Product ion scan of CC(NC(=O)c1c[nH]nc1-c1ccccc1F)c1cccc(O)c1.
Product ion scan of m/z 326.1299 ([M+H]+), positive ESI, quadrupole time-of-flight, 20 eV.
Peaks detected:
strong (>30%): 121.065 [C8H9O+] 206.073 [C10H9FN3O+]
medium (5-30%): 189.046 [C10H6FN2O+] 326.130 [C18H17FN3O2+]
Ion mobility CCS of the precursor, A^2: 173.4
